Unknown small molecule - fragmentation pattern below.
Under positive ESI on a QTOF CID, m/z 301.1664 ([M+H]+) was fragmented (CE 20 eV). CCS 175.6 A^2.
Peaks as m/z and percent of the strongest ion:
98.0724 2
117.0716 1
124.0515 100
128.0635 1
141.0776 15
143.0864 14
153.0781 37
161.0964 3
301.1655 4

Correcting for [M+H]+, the parent compound comes out at 301.1664 - 1.0073 = 300.1591 Da.
We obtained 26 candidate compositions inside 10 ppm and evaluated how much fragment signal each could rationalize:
C16H20N4O2 +1.7 ppm, 100%
C13H21FN4O3 -2.1 ppm, 100%
C9H17FN10O +6.8 ppm, 100%
Result: C16H20N4O2 (+1.7 ppm, RDBE 9). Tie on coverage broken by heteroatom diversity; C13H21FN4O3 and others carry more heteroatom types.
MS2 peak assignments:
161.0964 C11H13O+, loss of C5H8N4O
153.0781 C6H9N4O+, loss of C10H12O
143.0864 C11H11+, loss of C5H10N4O2
141.0776 C5H9N4O+, loss of C11H12O
124.0515 C5H6N3O+, loss of C11H15NO
Candidate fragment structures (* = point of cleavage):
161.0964 *CC1CCOC1c1ccccc1
153.0781 *CNC(=O)Nc1cnn(C)c1
141.0776 *NC(=O)Nc1cnn(C)c1
124.0515 *C(=O)Nc1cnn(C)c1
Formula C16H20N4O2 - structure C(NC(=O)Nc1cnn(C)c1)C1CCOC1c1ccccc1.
